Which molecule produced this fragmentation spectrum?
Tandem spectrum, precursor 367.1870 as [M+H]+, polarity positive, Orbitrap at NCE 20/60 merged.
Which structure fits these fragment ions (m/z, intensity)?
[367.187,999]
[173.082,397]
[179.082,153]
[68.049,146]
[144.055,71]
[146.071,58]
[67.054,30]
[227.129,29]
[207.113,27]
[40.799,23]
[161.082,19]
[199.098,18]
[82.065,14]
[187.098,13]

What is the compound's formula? C19H22N6O2. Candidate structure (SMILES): Cc1nc(N2CCC(N3CC(=O)N(C4CC4)C3=O)CC2)c2ccncc2n1. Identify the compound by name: 3-cyclopropyl-1-(1-{2-methylpyrido[3,4-d]pyrimidin-4-yl}piperidin-4-yl)imidazolidine-2,4-dione.
